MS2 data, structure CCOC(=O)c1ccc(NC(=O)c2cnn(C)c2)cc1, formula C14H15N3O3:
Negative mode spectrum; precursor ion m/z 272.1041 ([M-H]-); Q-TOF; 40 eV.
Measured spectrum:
91.0418 [100] 92.0504 [11][C6H6N-] 135.0315 [49][C7H5NO2-] 164.0727 [16][C9H10NO2-]
CCS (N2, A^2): 179.2
